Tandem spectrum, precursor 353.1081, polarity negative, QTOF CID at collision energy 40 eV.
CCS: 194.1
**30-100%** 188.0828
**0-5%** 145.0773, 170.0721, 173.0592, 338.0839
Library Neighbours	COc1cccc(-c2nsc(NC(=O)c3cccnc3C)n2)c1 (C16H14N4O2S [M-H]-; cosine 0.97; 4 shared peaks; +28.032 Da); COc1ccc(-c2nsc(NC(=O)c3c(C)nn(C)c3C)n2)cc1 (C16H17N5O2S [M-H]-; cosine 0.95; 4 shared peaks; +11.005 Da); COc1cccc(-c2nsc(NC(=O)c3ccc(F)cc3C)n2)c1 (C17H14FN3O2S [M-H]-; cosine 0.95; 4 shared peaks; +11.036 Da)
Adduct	[M-H]-
Formula	C18H18N4O2S
Smiles	CCc1ccc(C(=O)Nc2nc(-c3ccc(OC)cc3)ns2)c(C)n1
